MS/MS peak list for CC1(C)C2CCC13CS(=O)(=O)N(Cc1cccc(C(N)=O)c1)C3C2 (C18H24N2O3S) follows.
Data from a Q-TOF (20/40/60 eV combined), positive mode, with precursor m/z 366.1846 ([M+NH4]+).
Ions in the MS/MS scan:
large (30-100%): [349.1582,332.1319,119.0494]
medium (5-30%): [351.1567,334.1310,134.0602,91.0541]
CCS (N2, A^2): 183.6
